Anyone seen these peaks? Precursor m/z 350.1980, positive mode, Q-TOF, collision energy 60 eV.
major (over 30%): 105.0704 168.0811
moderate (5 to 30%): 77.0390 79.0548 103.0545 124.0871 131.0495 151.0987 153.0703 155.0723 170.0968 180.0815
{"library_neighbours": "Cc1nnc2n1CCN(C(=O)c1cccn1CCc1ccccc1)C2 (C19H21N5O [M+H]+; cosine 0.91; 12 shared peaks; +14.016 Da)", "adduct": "[M+H]+", "candidate_formulas": "C20H23N5O (+1.3 ppm), C16H28FNO6 (+1.9 ppm), C20H31NS2 (+2.7 ppm), C17H33ClNO2P (-8.6 ppm); 30 CHNOPSFCl formulas within 10 ppm", "formula": "C20H23N5O", "fragments": "180.0815 C13H10N+, 170.0968 C12H12N+, 168.0811 C12H10N+, 151.0987 C7H11N4+, 105.0704 C8H9+, 103.0545 C8H7+, 79.0548 C6H7+, 77.0390 C6H5+", "diagnostic_ions": "77.0390 = phenyl", "smiles": "c1ccc(C(=O)N2CCn3c(CC)nnc3C2)n1CCc1ccccc1"}
